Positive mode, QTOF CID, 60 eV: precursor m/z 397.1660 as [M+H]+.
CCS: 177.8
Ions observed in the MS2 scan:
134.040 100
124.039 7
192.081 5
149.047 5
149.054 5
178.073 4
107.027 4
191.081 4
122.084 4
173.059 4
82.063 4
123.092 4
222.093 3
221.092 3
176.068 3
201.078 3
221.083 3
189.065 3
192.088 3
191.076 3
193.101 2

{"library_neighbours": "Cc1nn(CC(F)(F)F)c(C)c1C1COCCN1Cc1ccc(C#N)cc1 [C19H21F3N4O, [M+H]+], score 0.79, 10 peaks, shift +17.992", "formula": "C19H20F4N4O", "smiles": "Cc1nn(CC(F)(F)F)c(C)c1C1COCCN1Cc1ccc(C#N)cc1F"}
